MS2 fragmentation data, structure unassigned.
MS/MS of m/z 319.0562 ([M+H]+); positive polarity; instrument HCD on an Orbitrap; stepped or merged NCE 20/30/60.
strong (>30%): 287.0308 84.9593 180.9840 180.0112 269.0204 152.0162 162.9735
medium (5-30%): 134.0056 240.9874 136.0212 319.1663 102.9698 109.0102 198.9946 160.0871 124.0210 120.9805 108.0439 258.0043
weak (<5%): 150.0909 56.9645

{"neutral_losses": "CH4O (methanol) to 287.0308", "formula": "C15H14N2O2S2", "smiles": "COC(CNC(=O)c1nc2ccccc2s1)c1ccsc1"}
